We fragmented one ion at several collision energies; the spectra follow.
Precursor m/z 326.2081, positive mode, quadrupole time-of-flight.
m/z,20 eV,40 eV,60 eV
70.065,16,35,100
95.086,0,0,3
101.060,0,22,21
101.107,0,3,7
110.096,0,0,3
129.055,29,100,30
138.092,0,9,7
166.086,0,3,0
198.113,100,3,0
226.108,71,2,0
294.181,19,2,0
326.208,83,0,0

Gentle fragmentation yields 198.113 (C10H16NO3+) as the main ion, while stronger fragmentation makes 70.065 (C4H8N+) the main ion.
1. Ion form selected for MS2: [M+H]+
2. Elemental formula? C16H27N3O4
3. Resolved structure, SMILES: COC(=O)CC(C)C(=O)N1CCCC1C(=O)N1CCN(C)CC1
